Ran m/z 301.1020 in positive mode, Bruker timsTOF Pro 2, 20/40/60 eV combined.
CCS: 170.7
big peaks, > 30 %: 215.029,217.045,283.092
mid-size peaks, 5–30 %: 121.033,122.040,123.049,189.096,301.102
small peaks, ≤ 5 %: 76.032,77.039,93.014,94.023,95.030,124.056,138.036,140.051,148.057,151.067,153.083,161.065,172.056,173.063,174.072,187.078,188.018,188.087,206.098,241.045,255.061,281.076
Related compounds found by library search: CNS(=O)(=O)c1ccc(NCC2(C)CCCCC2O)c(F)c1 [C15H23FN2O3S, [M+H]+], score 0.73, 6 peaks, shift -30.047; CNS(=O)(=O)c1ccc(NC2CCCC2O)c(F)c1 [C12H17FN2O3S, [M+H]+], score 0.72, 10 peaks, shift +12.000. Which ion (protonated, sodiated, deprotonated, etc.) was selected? [M+H]+. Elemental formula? C13H17FN2O3S. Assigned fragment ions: 283.092 C13H16FN2O2S+, 217.045 C8H10FN2O2S+, 215.029 C8H8FN2O2S+, 188.087 C12H11FN+, 122.040 C7H5FN+. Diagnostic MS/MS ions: 77.039 = phenyl. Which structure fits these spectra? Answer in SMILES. Fc1cc(S(=O)(=O)NC)ccc1N1CC(O)C2(CC2)C1.
